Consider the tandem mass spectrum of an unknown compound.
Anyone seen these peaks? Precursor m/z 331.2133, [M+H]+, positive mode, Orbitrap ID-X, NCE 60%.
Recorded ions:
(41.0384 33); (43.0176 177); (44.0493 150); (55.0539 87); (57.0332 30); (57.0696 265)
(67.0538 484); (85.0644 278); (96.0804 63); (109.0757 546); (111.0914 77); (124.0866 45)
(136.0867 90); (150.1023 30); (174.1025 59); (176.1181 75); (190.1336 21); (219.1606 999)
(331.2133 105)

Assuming [M+H]+, subtracting the adduct gives 331.2133 - 1.0073 = 330.2060 Da for the neutral.
Mass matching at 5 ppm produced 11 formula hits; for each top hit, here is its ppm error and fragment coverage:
C18H26N4O2 +1.4 ppm, 100%
C15H27FN4O3 -2.1 ppm, 96%
C16H31N2O3P -3.7 ppm, 62%
Fragment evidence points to C18H26N4O2; deviation +1.4 ppm, 8 rings plus double bonds.
So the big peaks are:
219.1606 C12H19N4+, loss of C6H8O2
136.0867 C7H10N3+, loss of C11H17NO2
109.0757 C6H9N2+, loss of C12H18N2O2
85.0644 C5H9O+, loss of C13H18N4O
67.0538 C5H7+, loss of C13H20N4O2
57.0696 C4H9+, loss of C14H18N4O2; butyl cation
55.0539 C4H7+, loss of C14H20N4O2
44.0493 C2H6N+, loss of C16H21N3O2
43.0176 C2H3O+, loss of C16H24N4O
Assigned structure C1C2CN(C(=O)C3CCOCC3)CC2CN1c1ncnc(C)c1C; molecular formula C18H26N4O2.
